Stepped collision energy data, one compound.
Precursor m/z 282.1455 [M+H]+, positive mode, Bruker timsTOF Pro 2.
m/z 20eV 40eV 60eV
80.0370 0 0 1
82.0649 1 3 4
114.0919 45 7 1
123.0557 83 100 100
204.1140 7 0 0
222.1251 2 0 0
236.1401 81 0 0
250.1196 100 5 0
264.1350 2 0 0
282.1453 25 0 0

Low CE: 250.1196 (C12H16N3O3+) most intense. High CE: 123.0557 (C6H7N2O+) most intense.
Which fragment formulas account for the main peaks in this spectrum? 250.1196 C12H16N3O3+; 236.1401 C12H18N3O2+; 123.0557 C6H7N2O+; 114.0919 C6H12NO+. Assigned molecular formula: C13H19N3O4. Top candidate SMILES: COCC1(C(=O)O)CCCN1C(=O)c1cc(C)n(C)n1.
